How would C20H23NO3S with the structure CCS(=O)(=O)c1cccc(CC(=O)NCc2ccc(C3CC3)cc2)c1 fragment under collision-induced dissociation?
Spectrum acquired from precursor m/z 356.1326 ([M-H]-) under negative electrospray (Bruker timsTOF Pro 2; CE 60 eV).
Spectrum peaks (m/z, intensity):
| m/z | rel. int. | ion |
|---|---|---|
| 154.0089 | 999 | C7H6O2S- |
| 93.0003 | 496 | C2H5O2S- |
| 63.9626 | 492 | O2S- |
| 90.0460 | 117 | C7H6- |
| 106.0413 | 54 |  |
CCS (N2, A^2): 189.5
